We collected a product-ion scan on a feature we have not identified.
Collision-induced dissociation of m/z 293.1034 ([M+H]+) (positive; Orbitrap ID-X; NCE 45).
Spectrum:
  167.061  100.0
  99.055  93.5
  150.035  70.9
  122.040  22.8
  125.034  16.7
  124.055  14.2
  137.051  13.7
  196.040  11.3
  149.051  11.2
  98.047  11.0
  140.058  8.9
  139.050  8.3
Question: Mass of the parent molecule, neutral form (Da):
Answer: 292.0972
Question: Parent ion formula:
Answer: C13H14FN4O3+
Question: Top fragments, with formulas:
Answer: 167.061 C8H8FN2O+; 150.035 C8H5FNO+; 125.034 C5H5N2O2+; 122.040 C7H5FN+; 99.055 C4H7N2O+
Question: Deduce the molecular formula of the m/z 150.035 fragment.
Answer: C8H5FNO+
Question: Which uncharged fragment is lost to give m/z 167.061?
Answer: C5H6N2O2
Question: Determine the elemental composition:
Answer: C13H13FN4O3
Question: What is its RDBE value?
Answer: 9
Question: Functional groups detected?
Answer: amide, aniline nitrogen, benzene ring, aryl fluoride
Question: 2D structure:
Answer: Cc1cc(NC(=O)CNc2ccc(F)c(C(N)=O)c2)no1
